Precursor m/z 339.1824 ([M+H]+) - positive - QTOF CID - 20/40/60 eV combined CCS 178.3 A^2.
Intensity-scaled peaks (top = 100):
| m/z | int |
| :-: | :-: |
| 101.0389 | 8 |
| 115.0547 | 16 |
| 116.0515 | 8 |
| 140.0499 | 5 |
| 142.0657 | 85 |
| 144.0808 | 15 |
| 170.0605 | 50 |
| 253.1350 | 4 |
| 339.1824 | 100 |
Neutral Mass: 338.1743
Precursor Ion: C19H23N4O2+
Fragments: 253.1350 C16H17N2O+; 170.0605 C11H8NO+; 144.0808 C10H10N+; 142.0657 C10H8N+; 140.0499 C10H6N+
Formula: C19H22N4O2
Rdbe: 11
Groups: amide; urea; benzene ring; pyridine; piperidine
Name: 1-[1-(2-methylquinoline-4-carbonyl)piperidin-3-yl]imidazolidin-2-one
Smiles: c1ccc2nc(C)cc(C(=O)N3CCCC(N4CCNC4=O)C3)c2c1
